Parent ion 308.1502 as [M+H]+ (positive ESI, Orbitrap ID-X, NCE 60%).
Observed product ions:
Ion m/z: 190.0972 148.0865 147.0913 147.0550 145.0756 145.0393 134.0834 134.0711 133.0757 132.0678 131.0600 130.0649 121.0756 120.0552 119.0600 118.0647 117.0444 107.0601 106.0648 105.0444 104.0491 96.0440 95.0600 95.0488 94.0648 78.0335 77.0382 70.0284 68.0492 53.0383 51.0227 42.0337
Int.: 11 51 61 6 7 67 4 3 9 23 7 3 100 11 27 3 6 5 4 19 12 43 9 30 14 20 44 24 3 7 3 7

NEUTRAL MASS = 307.1433
PRECURSOR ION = C17H18N5O+
FRAGMENTS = 148.0865 C8H10N3+, 147.0913 C9H11N2+, 145.0393 C8H5N2O+, 132.0678 C8H8N2+, 121.0756 C7H9N2+, 119.0600 C7H7N2+, 78.0335 C5H4N+, 77.0382 C6H5+
DIAGNOSTIC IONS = 77.0382 = phenyl
FORMULA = C17H17N5O
RDBE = 12
GROUPS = aniline nitrogen; benzene ring; pyridine; piperazine
NAME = 1-(3-PHENYL-1,2,4-OXADIAZOL-5-YL)-4-(PYRIDIN-2-YL)PIPERAZINE
SMILES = c1ccc(-c2noc(N3CCN(c4ccccn4)CC3)n2)cc1
